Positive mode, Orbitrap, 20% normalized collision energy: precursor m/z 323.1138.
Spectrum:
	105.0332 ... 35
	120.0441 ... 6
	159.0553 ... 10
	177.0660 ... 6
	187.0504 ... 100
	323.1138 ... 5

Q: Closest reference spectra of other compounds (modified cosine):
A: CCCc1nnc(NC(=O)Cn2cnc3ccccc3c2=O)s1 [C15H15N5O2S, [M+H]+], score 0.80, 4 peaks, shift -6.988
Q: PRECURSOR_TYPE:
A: [M+H]+
Q: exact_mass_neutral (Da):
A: 322.1066
Q: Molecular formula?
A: C17H14N4O3
Q: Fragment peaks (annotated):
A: 187.0504 C10H7N2O2+, 177.0660 C9H9N2O2+, 159.0553 C9H7N2O+, 120.0441 C7H6NO+, 105.0332 C7H5O+
Q: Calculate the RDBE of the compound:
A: 13
Q: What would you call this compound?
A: N'-[2-(4-oxoquinazolin-3-yl)acetyl]benzohydrazide
Q: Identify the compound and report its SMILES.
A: O=C(Cn1cnc2ccccc2c1=O)NNC(=O)c1ccccc1
